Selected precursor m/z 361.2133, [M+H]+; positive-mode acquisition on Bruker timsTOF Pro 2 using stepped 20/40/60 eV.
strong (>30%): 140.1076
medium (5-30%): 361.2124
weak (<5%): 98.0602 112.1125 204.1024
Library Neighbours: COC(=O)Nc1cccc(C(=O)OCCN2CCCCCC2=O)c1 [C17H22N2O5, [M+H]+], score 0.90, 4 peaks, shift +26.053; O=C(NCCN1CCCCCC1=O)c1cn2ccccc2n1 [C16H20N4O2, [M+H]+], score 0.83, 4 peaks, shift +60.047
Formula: C20H28N2O4
Fragments: 204.1024 C12H14NO2+; 140.1076 C8H14NO+
Smiles: CC(C)(C)C(=O)Nc1cccc(C(=O)OCCN2CCCCCC2=O)c1
Name: 2-(2-oxoazepan-1-yl)ethyl 3-(2,2-dimethylpropanamido)benzoate
